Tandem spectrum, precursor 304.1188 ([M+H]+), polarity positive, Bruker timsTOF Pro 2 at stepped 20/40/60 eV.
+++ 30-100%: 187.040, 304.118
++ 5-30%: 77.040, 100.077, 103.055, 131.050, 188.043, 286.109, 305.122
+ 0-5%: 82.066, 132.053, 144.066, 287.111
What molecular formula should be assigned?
C16H17NO5
Proposed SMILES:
O=C(c1ccc(Oc2ccccc2)o1)N1CC(O)CC1CO
